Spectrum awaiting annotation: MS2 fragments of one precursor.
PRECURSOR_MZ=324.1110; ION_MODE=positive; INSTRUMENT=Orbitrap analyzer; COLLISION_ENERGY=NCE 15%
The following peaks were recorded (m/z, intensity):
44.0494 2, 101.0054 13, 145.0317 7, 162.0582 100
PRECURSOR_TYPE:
[M+H]+
Identify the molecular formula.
C12H21NO7S
Structure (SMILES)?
CSC=CC(=O)NCCOC1OC(CO)C(O)C(O)C1O
Identify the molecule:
Entadamide-a-beta-d-glucopyranoside
Characteristic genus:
Entada
